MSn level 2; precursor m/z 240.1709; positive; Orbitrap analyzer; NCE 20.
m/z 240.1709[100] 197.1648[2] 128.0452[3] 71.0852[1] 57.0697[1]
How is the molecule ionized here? [M+H]+. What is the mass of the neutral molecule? 239.1634. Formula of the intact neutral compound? C12H21N3O2. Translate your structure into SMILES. CCCCCCCCNc1cc(=O)[nH]c(=O)[nH]1.
